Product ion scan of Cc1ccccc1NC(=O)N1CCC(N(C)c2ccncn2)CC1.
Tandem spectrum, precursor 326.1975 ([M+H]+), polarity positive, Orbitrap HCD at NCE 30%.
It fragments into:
- +++, over 30%: 84.081 / 110.071 / 193.145 / 219.124
- ++, 5 to 30%: 326.197
- +, up to 5%: 56.049 / 175.087 / 217.134
